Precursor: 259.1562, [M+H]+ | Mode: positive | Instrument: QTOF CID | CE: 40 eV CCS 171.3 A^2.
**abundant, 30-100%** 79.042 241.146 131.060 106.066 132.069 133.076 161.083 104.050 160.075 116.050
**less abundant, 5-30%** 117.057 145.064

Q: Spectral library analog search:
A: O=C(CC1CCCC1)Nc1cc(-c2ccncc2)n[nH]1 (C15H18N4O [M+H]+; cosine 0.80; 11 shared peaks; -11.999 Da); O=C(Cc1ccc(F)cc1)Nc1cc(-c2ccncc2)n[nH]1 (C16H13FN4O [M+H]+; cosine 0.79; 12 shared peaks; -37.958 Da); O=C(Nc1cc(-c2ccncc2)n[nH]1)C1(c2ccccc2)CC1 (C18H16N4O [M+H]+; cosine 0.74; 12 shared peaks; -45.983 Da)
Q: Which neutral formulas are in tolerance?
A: C11H19FN4O2 (-1.1 ppm), C14H18N4O (+3.3 ppm), C9H18F4N4 (+8.4 ppm), C11H22N4OS (-9.7 ppm); 11 CHNOPSFCl formulas within 10 ppm
Q: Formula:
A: C14H18N4O
Q: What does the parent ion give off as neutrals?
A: H2O (water) to 241.146
Q: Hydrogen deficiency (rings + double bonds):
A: 8
Q: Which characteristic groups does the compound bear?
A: amide; pyridine; pyrazole
Q: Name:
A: 4-methyl-N-[3-(pyridin-4-yl)-1H-pyrazol-5-yl]pentanamide
Q: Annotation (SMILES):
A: C(CC(=O)Nc1cc(-c2ccncc2)n[nH]1)C(C)C
